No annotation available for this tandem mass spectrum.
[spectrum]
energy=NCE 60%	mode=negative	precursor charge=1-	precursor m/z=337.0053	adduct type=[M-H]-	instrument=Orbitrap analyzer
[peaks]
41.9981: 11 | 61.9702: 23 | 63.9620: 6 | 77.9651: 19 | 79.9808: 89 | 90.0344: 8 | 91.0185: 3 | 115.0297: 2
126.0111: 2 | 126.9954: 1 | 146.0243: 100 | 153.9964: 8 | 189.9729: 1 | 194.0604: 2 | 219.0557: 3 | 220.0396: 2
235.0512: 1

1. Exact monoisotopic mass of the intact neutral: 338.0128
2. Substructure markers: 41.9981 = cyanate
3. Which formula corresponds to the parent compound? C14H11ClN2O4S
4. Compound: chlorthalidone
5. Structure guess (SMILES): NS(=O)(=O)c1cc(C2(O)NC(=O)c3ccccc32)ccc1Cl
